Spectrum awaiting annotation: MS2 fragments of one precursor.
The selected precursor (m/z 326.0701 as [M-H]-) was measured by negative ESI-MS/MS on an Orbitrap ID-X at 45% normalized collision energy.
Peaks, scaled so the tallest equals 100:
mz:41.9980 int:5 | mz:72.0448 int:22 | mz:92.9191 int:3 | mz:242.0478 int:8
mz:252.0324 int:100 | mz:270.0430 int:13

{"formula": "C17H14ClN3O2", "smiles": "C(C)C(=O)Nc1ccccc1-c1nc2cc(Cl)ccc2[nH]c1=O"}
